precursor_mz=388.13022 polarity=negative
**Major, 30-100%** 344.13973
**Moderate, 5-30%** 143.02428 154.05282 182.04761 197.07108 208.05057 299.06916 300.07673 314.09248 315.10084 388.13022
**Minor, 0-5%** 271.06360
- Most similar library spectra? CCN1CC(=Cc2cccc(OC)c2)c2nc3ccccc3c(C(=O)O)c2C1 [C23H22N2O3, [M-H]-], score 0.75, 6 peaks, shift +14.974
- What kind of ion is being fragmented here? [M-H]-
- Formula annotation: C22H19N3O4
- Degree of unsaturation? 15
- Annotated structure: CCOc1ccc(-c2[nH]nc3nc(-c4cccc(OC)c4)cc(C(=O)O)c23)cc1
- Instrument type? Orbitrap ID-X
- CE: stepped or merged NCE 15/20/60
